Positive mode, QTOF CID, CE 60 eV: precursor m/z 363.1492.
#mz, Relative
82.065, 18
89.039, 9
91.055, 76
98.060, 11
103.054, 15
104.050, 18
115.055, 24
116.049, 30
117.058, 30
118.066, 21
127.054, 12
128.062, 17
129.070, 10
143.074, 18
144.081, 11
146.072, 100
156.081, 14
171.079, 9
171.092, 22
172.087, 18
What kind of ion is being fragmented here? [M+H]+
Give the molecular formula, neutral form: C17H22N4O3S
Compound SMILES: CC(C)S(=O)(=O)C(C)C(=O)N1CC(n2cc(-c3ccccc3)nn2)C1
